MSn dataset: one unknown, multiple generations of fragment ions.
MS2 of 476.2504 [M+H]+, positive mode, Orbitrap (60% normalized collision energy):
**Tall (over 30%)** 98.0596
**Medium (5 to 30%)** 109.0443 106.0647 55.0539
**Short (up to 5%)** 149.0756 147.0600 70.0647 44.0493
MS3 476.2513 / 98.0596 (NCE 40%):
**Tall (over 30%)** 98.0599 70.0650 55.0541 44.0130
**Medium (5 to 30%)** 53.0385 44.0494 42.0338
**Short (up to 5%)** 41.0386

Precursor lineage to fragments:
C29H32F2N3O+, minus C24H24F2N2 gives C5H8NO+
Q: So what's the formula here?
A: C29H31F2N3O
Q: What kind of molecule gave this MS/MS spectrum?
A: Benzenoids > Benzene and substituted derivatives > Diphenylmethanes
Q: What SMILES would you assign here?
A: O=C1NCN(c2ccccc2)C12CCN(CCCC(c1ccc(F)cc1)c1ccc(F)cc1)CC2
Q: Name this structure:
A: Fluspirilene
